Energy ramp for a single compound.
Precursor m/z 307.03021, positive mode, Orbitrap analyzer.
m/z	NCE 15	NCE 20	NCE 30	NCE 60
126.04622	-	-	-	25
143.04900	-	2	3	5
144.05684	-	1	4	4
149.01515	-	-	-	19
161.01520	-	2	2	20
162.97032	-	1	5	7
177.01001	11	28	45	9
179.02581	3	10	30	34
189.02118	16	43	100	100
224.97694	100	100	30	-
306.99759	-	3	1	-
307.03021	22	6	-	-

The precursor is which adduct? [M+H]+
Annotate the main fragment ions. 224.97694 C10H6ClO2S+; 161.01520 C10H6Cl+; 126.04622 C10H6+
Which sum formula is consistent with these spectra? C14H11ClN2O2S
In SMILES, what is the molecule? Cc1ccn(S(=O)(=O)c2ccc(Cl)c3ccccc23)n1
Compound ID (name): 1-[(4-chloronaphthalen-1-yl)sulfonyl]-3-methyl-1H-pyrazole
